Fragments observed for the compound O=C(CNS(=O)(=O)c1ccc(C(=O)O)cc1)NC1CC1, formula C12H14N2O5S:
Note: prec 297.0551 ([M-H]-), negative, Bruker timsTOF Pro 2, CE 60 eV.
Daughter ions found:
5-30% at m/z 77.0399, 78.9732, 113.0720, 121.0302, 141.0015.
30-100% at m/z 92.0507, 93.0350, 156.0130.
